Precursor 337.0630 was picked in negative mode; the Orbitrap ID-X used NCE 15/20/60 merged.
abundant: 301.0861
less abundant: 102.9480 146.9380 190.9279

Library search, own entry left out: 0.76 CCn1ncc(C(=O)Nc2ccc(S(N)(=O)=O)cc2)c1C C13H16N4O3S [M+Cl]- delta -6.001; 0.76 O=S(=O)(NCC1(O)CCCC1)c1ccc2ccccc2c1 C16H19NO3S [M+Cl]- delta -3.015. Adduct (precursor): [M+Cl]-. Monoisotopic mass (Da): 302.0934. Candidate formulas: C15H15ClN4O (+0.5 ppm), C11H16FN4O3P (-2.7 ppm), C9H19FN2O6S (-3.9 ppm); 28 CHNOPSFCl formulas within 5 ppm. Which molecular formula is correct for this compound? C15H15ClN4O. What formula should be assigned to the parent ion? C15H15Cl2N4O-. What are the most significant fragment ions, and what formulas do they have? 301.0861 C15H14ClN4O-. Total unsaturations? 10. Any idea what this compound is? 3-CHLORO-N-[2-(PYRROLIDIN-1-YL)PYRIMIDIN-5-YL]BENZAMIDE. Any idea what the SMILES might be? O=C(Nc1cnc(N2CCCC2)nc1)c1cccc(Cl)c1.
